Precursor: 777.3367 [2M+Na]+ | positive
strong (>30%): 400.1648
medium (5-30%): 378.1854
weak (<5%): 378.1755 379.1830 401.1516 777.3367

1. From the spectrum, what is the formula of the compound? C19H24FN3O4
2. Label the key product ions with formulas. 400.1648 C19H24FN3NaO4+
3. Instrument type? Bruker timsTOF Pro 2
4. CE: 20 eV
5. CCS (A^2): 257.7
